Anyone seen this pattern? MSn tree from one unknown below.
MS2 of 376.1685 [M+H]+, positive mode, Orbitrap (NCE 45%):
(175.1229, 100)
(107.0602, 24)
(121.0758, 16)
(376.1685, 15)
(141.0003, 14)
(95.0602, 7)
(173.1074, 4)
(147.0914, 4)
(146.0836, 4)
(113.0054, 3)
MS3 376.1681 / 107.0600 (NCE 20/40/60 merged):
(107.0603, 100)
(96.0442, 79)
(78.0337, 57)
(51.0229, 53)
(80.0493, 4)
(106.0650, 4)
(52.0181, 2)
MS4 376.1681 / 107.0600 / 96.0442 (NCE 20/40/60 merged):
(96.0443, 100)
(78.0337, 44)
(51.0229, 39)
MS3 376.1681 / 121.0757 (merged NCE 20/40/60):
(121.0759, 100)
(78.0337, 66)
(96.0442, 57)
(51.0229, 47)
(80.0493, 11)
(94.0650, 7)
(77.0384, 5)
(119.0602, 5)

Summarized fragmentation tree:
C19H26N3O3S+, minus C13H19NO3S gives C6H7N2+
C19H26N3O3S+, minus C12H17NO3S gives C7H9N2+
1. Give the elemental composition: C19H25N3O3S
2. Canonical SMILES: CCOc1ccccc1S(=O)(=O)NCC1CCN(c2ccccn2)CC1
